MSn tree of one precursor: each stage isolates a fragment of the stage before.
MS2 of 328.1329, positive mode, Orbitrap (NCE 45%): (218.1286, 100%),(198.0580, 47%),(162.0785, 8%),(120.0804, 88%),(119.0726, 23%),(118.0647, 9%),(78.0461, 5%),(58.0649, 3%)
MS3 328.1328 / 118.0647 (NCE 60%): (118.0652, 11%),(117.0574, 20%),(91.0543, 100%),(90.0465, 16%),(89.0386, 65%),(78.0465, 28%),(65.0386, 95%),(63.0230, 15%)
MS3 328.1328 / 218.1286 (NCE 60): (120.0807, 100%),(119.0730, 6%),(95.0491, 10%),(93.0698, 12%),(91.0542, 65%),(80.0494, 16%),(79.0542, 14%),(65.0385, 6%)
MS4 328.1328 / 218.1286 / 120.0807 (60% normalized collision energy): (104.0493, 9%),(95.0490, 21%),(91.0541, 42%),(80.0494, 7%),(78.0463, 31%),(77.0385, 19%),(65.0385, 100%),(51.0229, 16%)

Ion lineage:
C14H22N3O4S+, minus C6H14N2O4S gives C8H8N+
C14H22N3O4S+, minus C2H6O3S gives C12H16N3O+, minus C4H6N2O gives C8H10N+
1. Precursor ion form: [M+H]+
2. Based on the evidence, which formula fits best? C14H21N3O4S
3. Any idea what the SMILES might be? CN(c1cccc(CNC(=O)NC2(C)COC2)c1)S(C)(=O)=O
